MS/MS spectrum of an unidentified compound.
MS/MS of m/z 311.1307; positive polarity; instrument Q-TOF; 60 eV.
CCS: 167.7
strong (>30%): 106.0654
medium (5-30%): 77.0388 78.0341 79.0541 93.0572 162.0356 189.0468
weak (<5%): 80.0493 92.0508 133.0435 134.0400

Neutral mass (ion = [M+H]+): 311.1307 - 1.0073 = 310.1234 Da.
Of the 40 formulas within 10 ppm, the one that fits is C17H15FN4O (+1.4 ppm, RDBE 12).
Peak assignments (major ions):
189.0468 C10H6FN2O+, loss of C7H10N2
106.0654 C7H8N+, loss of C10H8FN3O
79.0541 C6H7+, loss of C11H9FN4O
78.0341 C5H4N+, loss of C12H12FN3O
77.0388 C6H5+, loss of C11H11FN4O; phenyl
Fragment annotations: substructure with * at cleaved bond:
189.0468 *C(=O)c1c[nH]nc1-c1ccccc1F
106.0654 *CCc1cccnc1
79.0541 *c1ccccc1*
78.0341 *c1cccnc1
Formula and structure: C17H15FN4O; O=C(NCCc1cccnc1)c1c[nH]nc1-c1ccccc1F
